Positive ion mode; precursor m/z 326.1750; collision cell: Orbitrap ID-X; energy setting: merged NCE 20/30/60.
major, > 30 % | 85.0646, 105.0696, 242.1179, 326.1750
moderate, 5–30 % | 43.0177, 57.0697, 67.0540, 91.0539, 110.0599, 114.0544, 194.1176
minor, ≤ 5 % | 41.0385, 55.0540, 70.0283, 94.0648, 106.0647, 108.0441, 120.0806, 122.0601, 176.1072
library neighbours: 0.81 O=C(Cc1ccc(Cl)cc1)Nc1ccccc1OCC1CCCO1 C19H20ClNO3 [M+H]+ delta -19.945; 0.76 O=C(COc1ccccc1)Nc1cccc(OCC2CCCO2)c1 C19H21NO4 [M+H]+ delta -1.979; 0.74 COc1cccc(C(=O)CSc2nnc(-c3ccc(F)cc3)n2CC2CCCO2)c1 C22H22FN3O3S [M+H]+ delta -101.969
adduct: [M+H]+
neutral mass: 325.1678
formula: C20H23NO3
precursor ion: C20H24NO3+
fragments: 242.1179 C15H16NO2+; 110.0599 C6H8NO+; 105.0696 C8H9+; 91.0539 C7H7+; 85.0646 C5H9O+; 67.0540 C5H7+; 57.0697 C4H9+; 43.0177 C2H3O+
groups: amide, benzene ring
smiles: c1(OCC2CCCO2)ccc(NC(=O)CCc2ccccc2)cc1
name: N-[4-(oxolan-2-ylmethoxy)phenyl]-3-phenylpropanamide
